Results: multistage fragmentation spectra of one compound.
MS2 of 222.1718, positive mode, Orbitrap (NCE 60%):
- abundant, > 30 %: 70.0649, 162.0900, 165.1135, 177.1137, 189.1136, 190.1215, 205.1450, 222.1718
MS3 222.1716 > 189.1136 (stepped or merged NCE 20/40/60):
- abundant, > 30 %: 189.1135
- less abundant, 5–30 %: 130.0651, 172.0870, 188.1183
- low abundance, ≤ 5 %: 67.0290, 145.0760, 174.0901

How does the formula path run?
C11H20N5+ -(CH7N)-> C10H13N4+
ADDUCT: [M+H]+
FORMULA: C11H19N5
CLASS: Organonitrogen compounds / Amines
SMILES: CC(C)c1cc(N2CCC(N)C2)nc(N)n1
